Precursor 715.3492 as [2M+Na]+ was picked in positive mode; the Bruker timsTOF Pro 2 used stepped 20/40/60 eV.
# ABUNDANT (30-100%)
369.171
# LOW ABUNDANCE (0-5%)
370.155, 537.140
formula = C18H23FN4O2
